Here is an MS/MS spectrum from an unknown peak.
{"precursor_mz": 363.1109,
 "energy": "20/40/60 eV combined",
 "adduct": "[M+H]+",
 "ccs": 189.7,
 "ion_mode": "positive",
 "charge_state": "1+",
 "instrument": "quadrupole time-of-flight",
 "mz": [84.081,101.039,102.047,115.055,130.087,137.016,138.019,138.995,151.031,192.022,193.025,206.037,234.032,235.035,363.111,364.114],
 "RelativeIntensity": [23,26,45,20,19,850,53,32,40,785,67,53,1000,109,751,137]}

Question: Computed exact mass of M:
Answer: 362.1033
Question: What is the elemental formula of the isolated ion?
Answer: C18H20ClN2O4+
Question: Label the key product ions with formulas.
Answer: 234.032 C12H9ClNO2+; 206.037 C11H9ClNO+; 192.022 C10H7ClNO+
Question: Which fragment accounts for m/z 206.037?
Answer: C11H9ClNO+
Question: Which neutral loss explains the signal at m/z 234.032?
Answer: C6H11NO2
Question: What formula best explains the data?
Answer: C18H19ClN2O4
Question: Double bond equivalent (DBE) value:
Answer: 10
Question: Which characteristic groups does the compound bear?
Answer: carboxylic acid; amide; benzene ring; pyrrolidine; aryl chloride
Question: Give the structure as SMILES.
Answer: CC1(C(=O)O)CCN(C(=O)CCc2ncc(-c3ccc(Cl)cc3)o2)C1
